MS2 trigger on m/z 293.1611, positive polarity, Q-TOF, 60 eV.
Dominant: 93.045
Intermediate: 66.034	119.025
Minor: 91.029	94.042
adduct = [M+H]+
candidate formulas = C14H20N4O3 (+1.0 ppm), C13H24O7 (+5.5 ppm), C14H20F4N2 (-8.3 ppm); 14 CHNOPSFCl formulas within 10 ppm
formula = C14H20N4O3
fragments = 119.025 C6H3N2O+, 93.045 C5H5N2+, 66.034 C4H4N+
